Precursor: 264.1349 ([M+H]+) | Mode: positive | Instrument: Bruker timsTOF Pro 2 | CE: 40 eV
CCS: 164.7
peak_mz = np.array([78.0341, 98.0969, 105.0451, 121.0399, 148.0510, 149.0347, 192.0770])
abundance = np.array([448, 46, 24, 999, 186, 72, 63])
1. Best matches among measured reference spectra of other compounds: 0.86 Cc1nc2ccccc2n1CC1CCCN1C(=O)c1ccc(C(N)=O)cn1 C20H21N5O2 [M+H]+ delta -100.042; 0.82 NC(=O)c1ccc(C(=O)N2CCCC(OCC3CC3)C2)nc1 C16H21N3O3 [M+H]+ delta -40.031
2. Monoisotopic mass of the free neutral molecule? 263.1270
3. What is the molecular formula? C13H17N3O3
4. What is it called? 6-(2-ethylmorpholine-4-carbonyl)pyridine-3-carboxamide
5. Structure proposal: CCC1CN(C(=O)c2ccc(C(N)=O)cn2)CCO1
